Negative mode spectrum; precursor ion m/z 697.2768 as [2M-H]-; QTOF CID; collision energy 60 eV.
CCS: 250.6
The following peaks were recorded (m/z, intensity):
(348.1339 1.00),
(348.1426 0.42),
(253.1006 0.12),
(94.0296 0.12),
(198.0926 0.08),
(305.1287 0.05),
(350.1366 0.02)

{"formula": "C20H19N3O3", "fragments": "348.1339 C20H18N3O3-, 198.0926 C13H12NO-, 94.0296 C5H4NO-", "smiles": "Cc1ccc(Oc2cc(CNC(=O)c3cc[nH]c(=O)c3)ccn2)cc1C"}
